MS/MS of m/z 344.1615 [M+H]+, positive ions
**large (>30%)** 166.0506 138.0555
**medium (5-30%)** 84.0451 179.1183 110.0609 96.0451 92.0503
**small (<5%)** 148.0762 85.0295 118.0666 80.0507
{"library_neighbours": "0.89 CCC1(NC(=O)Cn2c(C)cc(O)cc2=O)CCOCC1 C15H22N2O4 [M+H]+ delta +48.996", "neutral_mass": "343.1532", "formula": "C18H21N3O4", "smiles": "Cc1cc(O)cc(=O)n1CC(=O)N(C)C1CCOC1c1cccnc1", "instrument": "Bruker timsTOF Pro 2", "collision_energy": "40 eV", "ccs": "174.7"}
